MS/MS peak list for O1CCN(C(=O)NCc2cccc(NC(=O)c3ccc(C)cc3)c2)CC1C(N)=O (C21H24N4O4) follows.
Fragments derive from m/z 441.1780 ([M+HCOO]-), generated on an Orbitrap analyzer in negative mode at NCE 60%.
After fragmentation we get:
mz,intensity,formula
41.998,82,CNO-
44.998,29,
72.009,32,C2H2NO2-
74.024,62,C2H4NO2-
86.024,20,C3H4NO2-
86.061,4,C4H8NO-
93.045,4,C5H5N2-
95.025,7,C4H3N2O-
111.056,21,C5H7N2O-
129.067,100,C5H9N2O2-
173.035,4,C9H5N2O2-
210.092,3,C14H12NO-
237.103,3,C15H13N2O-
239.119,4,C15H15N2O-
265.098,50,C16H13N2O2-
308.141,3,C18H18N3O2-
